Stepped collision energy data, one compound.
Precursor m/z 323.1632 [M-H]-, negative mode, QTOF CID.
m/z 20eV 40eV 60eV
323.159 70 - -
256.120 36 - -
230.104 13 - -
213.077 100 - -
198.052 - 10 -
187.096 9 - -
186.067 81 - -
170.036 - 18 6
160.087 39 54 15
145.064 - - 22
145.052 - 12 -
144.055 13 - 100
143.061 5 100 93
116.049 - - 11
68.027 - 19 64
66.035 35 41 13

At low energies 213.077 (C11H9N4O-) dominates the spectrum; 144.055 (C8H6N3-) does so at high energies.
Q: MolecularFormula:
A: C17H20N6O
Q: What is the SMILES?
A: CC(NC(=O)NCCn1cccc1)c1cccc(-n2cncn2)c1
